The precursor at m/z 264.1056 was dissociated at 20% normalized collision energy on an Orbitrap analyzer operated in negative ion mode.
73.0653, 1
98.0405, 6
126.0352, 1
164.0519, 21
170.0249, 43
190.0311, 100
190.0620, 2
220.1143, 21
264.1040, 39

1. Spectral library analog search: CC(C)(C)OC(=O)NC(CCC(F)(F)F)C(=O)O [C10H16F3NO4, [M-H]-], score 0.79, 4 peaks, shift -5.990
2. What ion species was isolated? [M-H]-
3. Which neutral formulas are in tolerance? C9H20ClN5S (+0.3 ppm), C11H17F2NO4 (+1.2 ppm), C7H16FN7OS (+2.9 ppm), C14H19NO2S (-2.9 ppm), C12H13F2N5 (-3.9 ppm)
4. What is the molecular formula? C11H17F2NO4
5. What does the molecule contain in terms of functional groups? carboxylic acid, carbamate, piperidine
6. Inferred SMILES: CC(C)(C)OC(=O)N1CCC(F)(F)CC1C(=O)O
